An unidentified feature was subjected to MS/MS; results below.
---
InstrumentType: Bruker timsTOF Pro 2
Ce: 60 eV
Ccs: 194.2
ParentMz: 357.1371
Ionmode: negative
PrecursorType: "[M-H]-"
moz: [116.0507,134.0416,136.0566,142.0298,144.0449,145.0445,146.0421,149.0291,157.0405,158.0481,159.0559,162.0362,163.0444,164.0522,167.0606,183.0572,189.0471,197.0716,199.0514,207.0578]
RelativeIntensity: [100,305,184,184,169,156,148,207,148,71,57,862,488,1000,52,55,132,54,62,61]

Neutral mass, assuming [M-H]-: 357.1371 + 1.0073 = 358.1444 Da.
Q: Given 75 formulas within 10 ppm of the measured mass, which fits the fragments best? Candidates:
C18H19FN4O3 +0.7 ppm, 100%
C11H19FN10OS -1.2 ppm, 100%
C13H20ClFN8O +3.1 ppm, 98%
C12H20FN8O2P +3.6 ppm, 100%
C11H16F2N10O2 +5.0 ppm, 100%
Tie-break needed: C18H19FN4O3 = C11H16F2N10O2 on fragment coverage. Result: C18H19FN4O3 (+0.7 ppm, RDBE 11).
Fragment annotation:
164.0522 C9H7FNO-, loss of C9H11N3O2
162.0362 C9H5FNO-, loss of C9H13N3O2
142.0298 C9H4NO-, loss of C9H14FN3O2
136.0566 C8H7FN-, loss of C10H11N3O3
134.0416 C8H5FN-, loss of C10H13N3O3
Result: 7-fluoro-N-[(2R,3S)-2-(1-methyl-1H-pyrazol-4-yl)oxolan-3-yl]-2-oxo-1,2,3,4-tetrahydroquinoline-6-carboxamide | C18H19FN4O3 | Cn1cc(C2OCCC2NC(=O)c2cc3c(cc2F)NC(=O)CC3)cn1
